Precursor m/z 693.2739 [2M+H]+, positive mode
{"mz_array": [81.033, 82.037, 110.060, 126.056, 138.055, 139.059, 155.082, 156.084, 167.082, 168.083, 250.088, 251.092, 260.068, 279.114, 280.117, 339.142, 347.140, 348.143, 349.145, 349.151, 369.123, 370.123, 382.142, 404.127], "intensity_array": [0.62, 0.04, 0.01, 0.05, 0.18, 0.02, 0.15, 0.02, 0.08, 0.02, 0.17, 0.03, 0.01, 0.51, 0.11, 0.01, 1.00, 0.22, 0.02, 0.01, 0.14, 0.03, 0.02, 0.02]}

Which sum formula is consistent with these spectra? C18H19FN2O4
Exercise: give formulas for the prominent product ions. 347.140 C18H20FN2O4+; 279.114 C14H16FN2O3+; 81.033 C5H5O+
What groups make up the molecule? amide, lactam, benzene ring, furan, aryl fluoride
Structure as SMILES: O=C(NCCOc1ccc(F)cc1)C1CC(=O)N(Cc2ccco2)C1
Instrument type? Bruker timsTOF Pro 2
Which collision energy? 20/40/60 eV combined
Collision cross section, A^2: 256.0
